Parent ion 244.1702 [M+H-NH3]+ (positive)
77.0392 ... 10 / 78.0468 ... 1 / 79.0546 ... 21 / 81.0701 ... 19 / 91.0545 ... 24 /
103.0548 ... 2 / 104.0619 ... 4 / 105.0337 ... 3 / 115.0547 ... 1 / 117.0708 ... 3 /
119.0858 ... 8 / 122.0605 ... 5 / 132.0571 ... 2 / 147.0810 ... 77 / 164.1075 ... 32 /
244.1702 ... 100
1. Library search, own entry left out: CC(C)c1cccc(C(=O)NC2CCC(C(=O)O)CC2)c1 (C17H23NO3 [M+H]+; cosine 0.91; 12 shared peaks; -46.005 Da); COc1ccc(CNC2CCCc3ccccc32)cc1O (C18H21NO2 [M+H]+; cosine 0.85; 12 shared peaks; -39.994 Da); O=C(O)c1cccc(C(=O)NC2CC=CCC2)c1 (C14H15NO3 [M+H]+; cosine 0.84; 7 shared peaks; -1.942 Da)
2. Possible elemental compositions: C16H24N2O (+2.3 ppm), C14H29O2P (-4.0 ppm), C9H21FN8 (+8.3 ppm); 5 CHNOPSFCl formulas within 10 ppm
3. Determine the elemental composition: C16H24N2O
4. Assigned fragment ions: 164.1075 C10H14NO+; 147.0810 C10H11O+; 122.0605 C7H8NO+; 119.0858 C9H11+; 91.0545 C7H7+; 81.0701 C6H9+; 79.0546 C6H7+; 77.0392 C6H5+
5. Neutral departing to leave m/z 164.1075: C6H8
6. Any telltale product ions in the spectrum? 105.0337 = benzoyl; 91.0545 = benzyl/tropylium; 77.0392 = phenyl
7. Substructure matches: amide, primary amine, benzene ring
8. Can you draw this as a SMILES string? CC(C)c1ccc(C(=O)NC2CCC(N)CC2)cc1
9. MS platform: Bruker timsTOF Pro 2
10. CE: 20/40/60 eV combined
11. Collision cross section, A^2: 162.3
